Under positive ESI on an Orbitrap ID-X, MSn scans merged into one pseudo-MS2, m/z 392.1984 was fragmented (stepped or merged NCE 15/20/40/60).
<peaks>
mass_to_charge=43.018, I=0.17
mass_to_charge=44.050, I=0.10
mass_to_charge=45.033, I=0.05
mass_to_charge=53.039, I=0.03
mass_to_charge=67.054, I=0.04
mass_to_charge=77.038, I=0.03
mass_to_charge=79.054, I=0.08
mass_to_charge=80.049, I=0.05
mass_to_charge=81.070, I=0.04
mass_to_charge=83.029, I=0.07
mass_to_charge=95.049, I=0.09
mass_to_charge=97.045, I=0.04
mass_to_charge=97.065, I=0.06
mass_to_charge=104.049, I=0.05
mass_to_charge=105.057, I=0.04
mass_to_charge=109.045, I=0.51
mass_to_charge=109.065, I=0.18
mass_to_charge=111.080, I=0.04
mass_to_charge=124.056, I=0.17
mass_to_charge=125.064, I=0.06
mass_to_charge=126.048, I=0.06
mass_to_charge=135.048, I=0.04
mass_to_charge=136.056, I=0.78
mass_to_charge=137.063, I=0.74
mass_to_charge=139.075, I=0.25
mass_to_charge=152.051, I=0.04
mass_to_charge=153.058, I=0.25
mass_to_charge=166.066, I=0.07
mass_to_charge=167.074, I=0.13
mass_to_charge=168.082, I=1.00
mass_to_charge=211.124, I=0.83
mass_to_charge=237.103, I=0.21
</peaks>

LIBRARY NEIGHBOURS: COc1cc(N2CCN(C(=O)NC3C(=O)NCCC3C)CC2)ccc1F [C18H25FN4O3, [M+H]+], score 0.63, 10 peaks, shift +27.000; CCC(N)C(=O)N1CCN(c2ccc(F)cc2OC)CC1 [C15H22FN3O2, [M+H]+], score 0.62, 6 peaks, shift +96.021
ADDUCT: [M+H]+
FORMULA: C20H26FN3O4
FRAGMENTS: 211.124 C11H16FN2O+; 168.082 C9H11FNO+; 136.056 C8H7FN+
DIAGNOSTIC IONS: 109.045 = fluorobenzyl
GROUPS: methoxy; aniline nitrogen; urea; benzene ring; piperazine; furan; aryl fluoride
SMILES: COCC(NC(=O)N1CCN(c2ccc(F)c(OC)c2)CC1)c1ccc(C)o1
